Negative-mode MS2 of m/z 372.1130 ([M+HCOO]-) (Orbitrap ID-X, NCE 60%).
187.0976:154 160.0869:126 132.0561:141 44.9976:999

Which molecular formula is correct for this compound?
C16H17N5OS
What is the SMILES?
s1cccc1CNC(=O)N1CCc2c(cnc3cc(C)nn23)C1
